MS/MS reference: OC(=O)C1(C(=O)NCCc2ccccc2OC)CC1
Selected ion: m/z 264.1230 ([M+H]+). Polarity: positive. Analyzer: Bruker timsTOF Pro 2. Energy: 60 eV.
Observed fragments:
69.033 : 2
77.039 : 100
79.054 : 69
91.055 : 21
95.013 : 6
103.055 : 65
105.070 : 57
119.049 : 5
120.057 : 15
135.080 : 8
CCS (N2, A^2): 157.1
